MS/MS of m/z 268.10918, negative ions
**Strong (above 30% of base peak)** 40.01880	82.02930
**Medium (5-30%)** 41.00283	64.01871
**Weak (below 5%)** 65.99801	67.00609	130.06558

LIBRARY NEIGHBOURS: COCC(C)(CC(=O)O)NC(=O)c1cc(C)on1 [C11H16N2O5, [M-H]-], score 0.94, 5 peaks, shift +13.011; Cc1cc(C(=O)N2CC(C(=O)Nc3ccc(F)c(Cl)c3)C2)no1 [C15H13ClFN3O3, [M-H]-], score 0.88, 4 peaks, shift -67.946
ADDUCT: [M-H]-
FORMULA: C15H15N3O2
PRECURSOR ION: C15H14N3O2-
FRAGMENTS: 82.02930 C4H4NO-, 41.00283 C2HO-, 40.01880 C2H2N-
SMILES: Cc1ccc2[nH]c(C(=O)NCc3cc(C)on3)cc2c1
INSTRUMENT: Orbitrap ID-X
COLLISION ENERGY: NCE 60
